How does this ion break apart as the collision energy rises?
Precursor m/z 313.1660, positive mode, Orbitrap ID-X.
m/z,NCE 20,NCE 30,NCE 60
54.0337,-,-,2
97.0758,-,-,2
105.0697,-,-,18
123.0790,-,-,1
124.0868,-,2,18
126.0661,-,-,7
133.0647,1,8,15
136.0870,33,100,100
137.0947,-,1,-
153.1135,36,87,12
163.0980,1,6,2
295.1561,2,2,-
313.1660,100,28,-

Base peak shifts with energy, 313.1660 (C17H21N4O2+) first, then 136.0870 (C7H10N3+) at the top of the ramp.
Q: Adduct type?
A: [M+H]+
Q: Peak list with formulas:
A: 153.1135 C7H13N4+; 136.0870 C7H10N3+; 133.0647 C9H9O+; 124.0868 C6H10N3+; 105.0697 C8H9+
Q: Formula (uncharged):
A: C17H20N4O2
Q: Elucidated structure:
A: O=C(NCCc1nnc2n1CCC2)C1CCOc2ccccc21
